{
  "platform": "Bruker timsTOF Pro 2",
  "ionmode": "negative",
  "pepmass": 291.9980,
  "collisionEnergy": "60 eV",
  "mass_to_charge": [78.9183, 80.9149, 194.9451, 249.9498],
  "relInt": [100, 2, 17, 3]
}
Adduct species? [M-H-H2O]-
Chemical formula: C13H14BrNO3
Key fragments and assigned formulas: 194.9451 C8H4BrO-, 78.9183 Br-
Inferred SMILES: C=CCN(CC(=O)O)C(=O)Cc1ccc(Br)cc1
Compound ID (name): 2-[2-(4-bromophenyl)-N-(prop-2-en-1-yl)acetamido]acetic acid
